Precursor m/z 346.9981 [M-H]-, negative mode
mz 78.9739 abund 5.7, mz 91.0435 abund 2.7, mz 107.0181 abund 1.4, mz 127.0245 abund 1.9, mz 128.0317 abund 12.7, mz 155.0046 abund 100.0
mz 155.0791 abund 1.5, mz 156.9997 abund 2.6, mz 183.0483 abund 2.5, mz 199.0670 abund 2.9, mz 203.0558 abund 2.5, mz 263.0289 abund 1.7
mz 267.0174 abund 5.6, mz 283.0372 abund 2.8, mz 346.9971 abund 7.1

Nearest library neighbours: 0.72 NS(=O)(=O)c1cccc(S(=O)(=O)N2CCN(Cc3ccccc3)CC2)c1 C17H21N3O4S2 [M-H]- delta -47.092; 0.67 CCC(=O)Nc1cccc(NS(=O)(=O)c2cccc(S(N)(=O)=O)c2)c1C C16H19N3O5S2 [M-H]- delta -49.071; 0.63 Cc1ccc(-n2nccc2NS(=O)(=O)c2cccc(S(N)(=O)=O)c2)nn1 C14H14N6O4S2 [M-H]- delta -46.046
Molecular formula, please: C12H10F2N2O4S2
Top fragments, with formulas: 267.0174 C12H7F2NO2S-; 128.0317 C6H4F2N-; 78.9739 HNO2S-
What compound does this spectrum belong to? N1-(2,4-difluorophenyl)benzene-1,3-disulfonamide
Suggested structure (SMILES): NS(=O)(=O)c1cccc(S(=O)(=O)Nc2ccc(F)cc2F)c1
Which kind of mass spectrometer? Bruker timsTOF Pro 2
CE: 40 eV
Collision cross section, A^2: 166.1
